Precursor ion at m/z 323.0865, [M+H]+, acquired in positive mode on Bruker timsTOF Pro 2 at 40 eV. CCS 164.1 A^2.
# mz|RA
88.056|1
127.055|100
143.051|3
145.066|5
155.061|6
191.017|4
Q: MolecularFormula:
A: C15H15FN2O3S
Q: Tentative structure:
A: NC(=O)C1CC(F)CN1S(=O)(=O)c1cccc2ccccc12
